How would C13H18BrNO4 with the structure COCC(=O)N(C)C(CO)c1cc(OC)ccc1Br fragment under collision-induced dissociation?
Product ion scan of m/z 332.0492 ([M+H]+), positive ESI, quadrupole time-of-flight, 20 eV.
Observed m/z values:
m/z:332.0498 int:114 id:C13H19BrNO4+,
m/z:314.0391 int:143 id:C13H17BrNO3+,
m/z:286.0438 int:44 id:C12H17BrNO2+,
m/z:256.0343 int:28 id:C11H15BrNO+,
m/z:254.0180 int:64 id:C11H13BrNO+,
m/z:242.0179 int:56 id:C10H13BrNO+,
m/z:228.9868 int:367 id:C9H10BrO2+,
m/z:150.0684 int:292 id:C9H10O2+,
m/z:122.0728 int:78 id:C8H10O+,
m/z:121.0655 int:26 id:C8H9O+,
m/z:104.0713 int:1000 id:C4H10NO2+,
m/z:72.0450 int:30 id:C3H6NO+
CCS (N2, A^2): 162.2
